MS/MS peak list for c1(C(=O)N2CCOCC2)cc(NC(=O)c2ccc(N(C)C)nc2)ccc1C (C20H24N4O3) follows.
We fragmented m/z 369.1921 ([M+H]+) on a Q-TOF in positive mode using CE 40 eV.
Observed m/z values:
intense, >30% | 282.1242 [C16H16N3O2+],149.0715 [C8H9N2O+]
moderate, 5-30% | 254.1293 [C15H16N3O+]
faint, <5% | 94.0656
Ion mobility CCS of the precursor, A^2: 187.3
